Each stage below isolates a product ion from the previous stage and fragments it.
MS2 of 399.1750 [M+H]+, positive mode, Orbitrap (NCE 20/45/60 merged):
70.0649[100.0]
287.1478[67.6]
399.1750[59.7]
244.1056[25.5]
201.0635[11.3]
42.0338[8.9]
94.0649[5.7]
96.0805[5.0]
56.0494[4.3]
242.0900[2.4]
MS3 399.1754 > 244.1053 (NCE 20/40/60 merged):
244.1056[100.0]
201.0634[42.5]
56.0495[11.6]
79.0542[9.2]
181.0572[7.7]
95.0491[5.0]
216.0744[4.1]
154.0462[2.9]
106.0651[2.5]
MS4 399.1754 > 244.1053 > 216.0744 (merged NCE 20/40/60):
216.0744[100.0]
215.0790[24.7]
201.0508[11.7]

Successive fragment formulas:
C17H22F3N6O2+ -(C6H9N3O2)-> C11H13F3N3+ -(C2H4)-> C9H9F3N3+
Q: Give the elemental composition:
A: C17H21F3N6O2
Q: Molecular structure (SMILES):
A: O=C(CN1CCC(c2nc(C(F)(F)F)n3c2CNCC3)CC1)Nc1ccon1
